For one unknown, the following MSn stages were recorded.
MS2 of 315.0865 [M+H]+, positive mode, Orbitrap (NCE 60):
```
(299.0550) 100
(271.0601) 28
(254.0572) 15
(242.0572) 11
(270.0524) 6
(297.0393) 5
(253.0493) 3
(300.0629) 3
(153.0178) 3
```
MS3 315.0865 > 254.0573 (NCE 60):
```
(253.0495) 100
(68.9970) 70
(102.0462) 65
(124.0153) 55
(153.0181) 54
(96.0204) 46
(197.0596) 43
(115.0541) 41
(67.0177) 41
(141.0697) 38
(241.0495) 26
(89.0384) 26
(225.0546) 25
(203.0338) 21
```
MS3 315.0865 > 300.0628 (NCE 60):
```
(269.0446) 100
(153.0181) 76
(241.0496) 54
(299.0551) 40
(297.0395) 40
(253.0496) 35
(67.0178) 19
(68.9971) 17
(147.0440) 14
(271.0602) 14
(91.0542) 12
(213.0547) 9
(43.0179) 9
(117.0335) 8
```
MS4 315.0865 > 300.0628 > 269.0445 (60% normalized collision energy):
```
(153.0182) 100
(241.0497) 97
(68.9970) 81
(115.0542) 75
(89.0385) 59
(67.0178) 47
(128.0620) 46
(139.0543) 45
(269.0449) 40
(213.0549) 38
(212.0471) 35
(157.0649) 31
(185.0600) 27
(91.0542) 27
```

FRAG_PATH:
C17H15O6+ -(C2H5O2)-> C15H10O4+
C17H15O6+ -(CH3)-> C16H12O6+ -(CH3O)-> C15H9O5+
Q: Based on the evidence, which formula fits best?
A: C17H14O6
Q: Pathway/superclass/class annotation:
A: Shikimates and Phenylpropanoids / Flavonoids
Q: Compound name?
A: Velutin
Q: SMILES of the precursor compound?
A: COc1cc(O)c2c(=O)cc(-c3ccc(O)c(OC)c3)oc2c1
Q: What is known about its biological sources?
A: Lethedon tannensis, Artemisia gmelinii, Vernonanthura nudiflora, Chromolaena meridensis and 10 more
